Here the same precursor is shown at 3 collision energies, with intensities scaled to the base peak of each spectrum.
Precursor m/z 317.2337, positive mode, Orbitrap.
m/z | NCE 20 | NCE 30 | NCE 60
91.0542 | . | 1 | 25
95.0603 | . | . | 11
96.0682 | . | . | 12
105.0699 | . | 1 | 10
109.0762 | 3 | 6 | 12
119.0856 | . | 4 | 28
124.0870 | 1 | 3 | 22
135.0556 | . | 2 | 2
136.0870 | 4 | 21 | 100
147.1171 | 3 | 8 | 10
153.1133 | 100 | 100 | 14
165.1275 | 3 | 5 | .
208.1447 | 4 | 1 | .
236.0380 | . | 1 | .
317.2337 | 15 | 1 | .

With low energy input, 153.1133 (C7H13N4+) is the prominent product ion; with high energy input, 136.0870 (C7H10N3+) is.
What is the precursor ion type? [M+H]+. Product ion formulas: 153.1133 C7H13N4+, 147.1171 C11H15+, 136.0870 C7H10N3+, 124.0870 C6H10N3+, 119.0856 C9H11+. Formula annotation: C18H28N4O. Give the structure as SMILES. Cn1nc(C2CC2)nc1CNC1(CO)C2CC3CC(C2)CC1C3.
